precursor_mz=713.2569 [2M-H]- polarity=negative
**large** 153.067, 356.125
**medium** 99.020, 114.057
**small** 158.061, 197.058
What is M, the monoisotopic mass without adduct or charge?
357.1325
Give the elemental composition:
C18H19N3O5
Formula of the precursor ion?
C36H37N6O10-
Give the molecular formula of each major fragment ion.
356.125 C18H18N3O5-, 114.057 C5H8NO2-
Inferred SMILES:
O=C(O)C1CCN(C(=O)Cn2c(=O)ccn(Cc3ccccc3)c2=O)C1
Which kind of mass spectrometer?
Bruker timsTOF Pro 2
Collision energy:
60 eV
CCS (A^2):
255.5
